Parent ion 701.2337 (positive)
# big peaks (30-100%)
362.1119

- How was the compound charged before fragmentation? [2M+Na]+
- Enter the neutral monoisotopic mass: 339.1219
- Candidate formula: C18H17N3O4
- Assigned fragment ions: 362.1119 C18H17N3NaO4+
- Instrument: Bruker timsTOF Pro 2
- Energy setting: 20 eV
- Collision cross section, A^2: 249.8
